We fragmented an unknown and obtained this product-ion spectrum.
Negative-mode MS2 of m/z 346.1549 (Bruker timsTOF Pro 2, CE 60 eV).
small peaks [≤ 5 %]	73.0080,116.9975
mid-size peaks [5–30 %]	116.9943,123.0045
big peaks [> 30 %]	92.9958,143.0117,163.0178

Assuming [M-H]-, subtracting the adduct gives 346.1549 + 1.0073 = 347.1622 Da for the neutral.
49 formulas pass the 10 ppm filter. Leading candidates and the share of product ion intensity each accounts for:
C16H21F4N3O +0.3 ppm, 100%
C10H23F2N5O6 +1.5 ppm, 95%
C18H25ClF3N -1.7 ppm, 100%
C19H20F3N3 +3.6 ppm, 100%
Explained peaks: C16H21F4N3O ties C19H20F3N3. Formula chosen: C16H21F4N3O (+0.3 ppm, RDBE 6).
Interpreting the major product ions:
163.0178 C7H3F4-, loss of C9H17N3O
143.0117 C7H2F3-, loss of C9H18FN3O
123.0045 C7HF2-, loss of C9H19F2N3O
Substructures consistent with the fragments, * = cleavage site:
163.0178 *c1ccc(F)c(C(F)(F)F)c1
The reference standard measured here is 4-fluoro-N-[2-(4-methylpiperazin-1-yl)propyl]-3-(trifluoromethyl)benzamide, C16H21F4N3O, CC(CNC(=O)c1ccc(F)c(C(F)(F)F)c1)N1CCN(C)CC1.
